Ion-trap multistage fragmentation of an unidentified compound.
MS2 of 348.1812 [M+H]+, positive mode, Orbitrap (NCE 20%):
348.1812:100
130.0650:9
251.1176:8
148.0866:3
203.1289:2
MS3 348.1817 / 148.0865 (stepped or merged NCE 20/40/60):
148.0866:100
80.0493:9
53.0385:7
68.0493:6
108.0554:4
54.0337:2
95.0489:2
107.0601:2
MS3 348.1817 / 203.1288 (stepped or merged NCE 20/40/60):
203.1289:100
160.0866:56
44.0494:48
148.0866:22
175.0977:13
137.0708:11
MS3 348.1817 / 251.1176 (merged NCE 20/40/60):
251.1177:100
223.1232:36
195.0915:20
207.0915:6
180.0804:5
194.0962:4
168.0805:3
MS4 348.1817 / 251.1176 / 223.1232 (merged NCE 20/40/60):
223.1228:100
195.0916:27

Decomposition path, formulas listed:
C20H22N5O+, minus C12H12N2O gives C8H10N3+
C20H22N5O+, minus C9H7NO gives C11H15N4+
{"formula": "C20H21N5O", "smiles": "Cc1cc2ncc(CCCNC(=O)Cn3ccc4ccccc43)cn2n1"}
